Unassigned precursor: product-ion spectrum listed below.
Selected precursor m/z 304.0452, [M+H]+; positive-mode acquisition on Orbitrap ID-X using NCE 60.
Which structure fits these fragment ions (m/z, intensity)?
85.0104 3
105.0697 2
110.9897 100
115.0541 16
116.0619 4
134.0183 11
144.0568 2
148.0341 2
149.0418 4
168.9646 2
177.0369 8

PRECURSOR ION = C15H14NO2S2+
FORMULA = C15H13NO2S2
SMILES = s1ccc(C(=O)NCCc2ccc(-c3ccoc3)s2)c1
